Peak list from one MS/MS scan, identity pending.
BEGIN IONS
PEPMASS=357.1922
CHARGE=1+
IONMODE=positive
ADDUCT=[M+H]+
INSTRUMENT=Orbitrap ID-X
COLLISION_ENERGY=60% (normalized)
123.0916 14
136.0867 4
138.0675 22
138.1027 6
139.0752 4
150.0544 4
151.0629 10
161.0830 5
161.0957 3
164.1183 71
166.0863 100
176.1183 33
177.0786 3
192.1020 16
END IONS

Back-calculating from [M+H]+, 357.1922 - 1.0073 yields a neutral mass of 356.1849 Da.
Of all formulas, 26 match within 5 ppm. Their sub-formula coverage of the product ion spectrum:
C19H24N4O3 +0.2 ppm, 100%
C14H25ClN8O +2.6 ppm, 100%
C16H25FN4O4 -3.0 ppm, 100%
C13H25N8O2P +3.1 ppm, 100%
Coverage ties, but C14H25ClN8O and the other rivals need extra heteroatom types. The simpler C19H24N4O3 is right (+0.2 ppm; RDBE 10).
Peak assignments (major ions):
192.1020 C11H14NO2+, loss of C8H11N3O
176.1183 C10H14N3+, loss of C9H11NO3
166.0863 C9H12NO2+, loss of C10H13N3O
164.1183 C9H14N3+, loss of C10H11NO3
151.0629 C8H9NO2+, loss of C11H16N3O
138.1027 C7H12N3+, loss of C12H13NO3
138.0675 C8H10O2+, loss of C11H15N4O
Everything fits C1(N(C)c2nc(C)cc(C)n2)CCN(c2cc(OC)cc(OC)c2)C1=O, a C19H24N4O3 molecule.
This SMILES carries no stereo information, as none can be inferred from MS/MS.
